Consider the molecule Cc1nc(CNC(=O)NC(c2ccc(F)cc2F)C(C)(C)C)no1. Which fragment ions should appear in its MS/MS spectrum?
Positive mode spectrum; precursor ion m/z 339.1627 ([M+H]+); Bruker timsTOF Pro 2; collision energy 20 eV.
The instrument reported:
large: 114.067 [C4H8N3O+]. medium: 127.036 [C7H5F2+],141.052,157.073 [C5H9N4O2+],183.099 [C11H13F2+].
